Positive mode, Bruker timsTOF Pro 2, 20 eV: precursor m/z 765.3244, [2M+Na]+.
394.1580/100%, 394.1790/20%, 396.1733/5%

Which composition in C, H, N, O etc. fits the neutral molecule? C20H25N3O2S.
